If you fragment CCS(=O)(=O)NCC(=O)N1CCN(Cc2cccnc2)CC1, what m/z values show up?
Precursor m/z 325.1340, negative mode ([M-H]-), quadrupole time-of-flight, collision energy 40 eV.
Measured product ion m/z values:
s (>30%) at m/z 93.002 [C2H5O2S-],119.062 [C7H7N2-].
m (5-30%) at m/z 63.962 [O2S-],79.981 [H2NO2S-],92.050 [C6H6N-],93.008,108.013 [C2H6NO2S-],325.133 [C14H21N4O3S-].
CCS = 180.8
